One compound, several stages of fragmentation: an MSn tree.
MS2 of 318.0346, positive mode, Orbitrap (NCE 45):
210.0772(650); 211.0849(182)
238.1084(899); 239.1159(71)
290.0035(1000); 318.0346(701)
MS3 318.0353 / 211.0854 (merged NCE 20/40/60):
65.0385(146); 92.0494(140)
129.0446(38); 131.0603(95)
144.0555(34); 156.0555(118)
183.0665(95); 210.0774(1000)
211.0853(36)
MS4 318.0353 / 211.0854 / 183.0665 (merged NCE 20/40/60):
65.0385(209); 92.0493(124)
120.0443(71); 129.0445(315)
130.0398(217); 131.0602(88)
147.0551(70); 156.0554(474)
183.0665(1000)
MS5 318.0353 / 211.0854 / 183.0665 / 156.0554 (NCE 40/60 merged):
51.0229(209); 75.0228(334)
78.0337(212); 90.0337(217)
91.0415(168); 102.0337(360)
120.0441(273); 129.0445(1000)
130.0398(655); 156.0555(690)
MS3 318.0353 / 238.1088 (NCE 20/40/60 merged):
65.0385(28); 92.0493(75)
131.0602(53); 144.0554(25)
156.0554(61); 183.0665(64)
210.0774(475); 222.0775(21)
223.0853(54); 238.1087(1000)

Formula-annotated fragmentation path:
C13H13BrN5+, minus C2H4Br gives C11H9N5+, minus CH2N gives C10H7N4+, minus CHN gives C9H6N3+
C13H13BrN5+, minus BrH gives C13H12N5+
Which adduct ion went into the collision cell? [M+H]+. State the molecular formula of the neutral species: C13H12BrN5. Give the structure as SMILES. CCn1cnc2c(Nc3cccc(Br)c3)ncnc21. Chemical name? N-(3-bromophenyl)-9-ethyl-9H-purin-6-amine.
